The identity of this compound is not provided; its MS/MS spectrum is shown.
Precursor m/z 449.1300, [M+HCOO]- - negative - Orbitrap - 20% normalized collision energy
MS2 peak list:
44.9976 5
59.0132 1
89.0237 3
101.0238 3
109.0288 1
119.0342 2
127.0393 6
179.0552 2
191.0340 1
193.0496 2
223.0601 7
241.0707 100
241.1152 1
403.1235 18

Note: [M+HCOO]- assumed; M = 449.1300 - 44.9982 = 404.1318 Da.
Candidate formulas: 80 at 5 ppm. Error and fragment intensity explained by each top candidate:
C17H24O11 -0.2 ppm, 99%
C19H27ClFO4P -0.4 ppm, 100%
C18H23ClF2N2O4 +0.9 ppm, 100%
C12H21N8O6P -0.9 ppm, 100%
C13H21ClN8O5 -1.4 ppm, 100%
Parsimony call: C17H24O11 (-0.2 ppm, RDBE 6) beats C12H21N8O6P, which covers the fragments equally but needs more heteroatom kinds.
Peak-by-peak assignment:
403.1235 C17H23O11-, loss of formic acid from the adduct (CH2O2)
241.0707 C11H13O6-, loss of C7H12O7
223.0601 C11H11O5-, loss of C7H14O8
127.0393 C6H7O3-, loss of C12H18O10
44.9976 CHO2-, loss of C17H24O11
Our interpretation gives Gardenoside (C17H24O11): COC(=O)C1=COC(OC2OC(CO)C(O)C(O)C2O)C2C1C=CC2(O)CO
Natural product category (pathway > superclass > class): Terpenoids > Monoterpenoids > Iridoids monoterpenoids
